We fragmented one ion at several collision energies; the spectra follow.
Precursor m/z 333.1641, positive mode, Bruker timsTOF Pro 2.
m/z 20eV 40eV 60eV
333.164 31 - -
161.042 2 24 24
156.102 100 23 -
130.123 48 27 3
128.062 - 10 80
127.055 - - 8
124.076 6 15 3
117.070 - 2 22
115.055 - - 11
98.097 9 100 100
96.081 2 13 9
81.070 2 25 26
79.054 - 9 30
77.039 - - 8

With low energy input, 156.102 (C8H14NO2+) is the prominent product ion; with high energy input, 98.097 (C6H12N+) is.
1. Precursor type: [M+H]+
2. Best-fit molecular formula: C18H24N2O2S
3. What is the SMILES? COCC1CCN(C(=O)NCCc2csc3ccccc23)CC1
